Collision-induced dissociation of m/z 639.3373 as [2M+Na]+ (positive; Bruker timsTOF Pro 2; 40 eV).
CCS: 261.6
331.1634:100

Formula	C16H24N2O4
Fragments	331.1634 C16H24N2NaO4+
Rdbe	6
